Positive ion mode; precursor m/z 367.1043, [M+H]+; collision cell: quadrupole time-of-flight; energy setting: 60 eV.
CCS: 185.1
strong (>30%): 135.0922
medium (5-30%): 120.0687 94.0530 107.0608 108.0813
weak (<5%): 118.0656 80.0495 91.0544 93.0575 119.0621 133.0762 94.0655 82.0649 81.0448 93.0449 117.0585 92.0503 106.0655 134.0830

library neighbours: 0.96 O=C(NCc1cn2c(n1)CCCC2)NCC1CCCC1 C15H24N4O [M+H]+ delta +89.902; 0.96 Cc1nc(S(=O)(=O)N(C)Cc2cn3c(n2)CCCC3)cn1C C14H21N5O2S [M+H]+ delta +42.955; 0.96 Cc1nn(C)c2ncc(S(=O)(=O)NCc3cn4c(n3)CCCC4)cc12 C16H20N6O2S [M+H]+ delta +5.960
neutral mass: 366.0962
formula: C16H16F2N4O2S
precursor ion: C16H17F2N4O2S+
fragments: 135.0922 C8H11N2+, 120.0687 C7H8N2+, 118.0656 C8H8N+, 107.0608 C6H7N2+, 94.0530 C5H6N2+
rdbe: 10
groups: nitrile, sulfonamide, benzene ring, imidazole, aryl fluoride
smiles: CN(Cc1cn2c(n1)CCCC2)S(=O)(=O)c1c(F)cc(C#N)cc1F
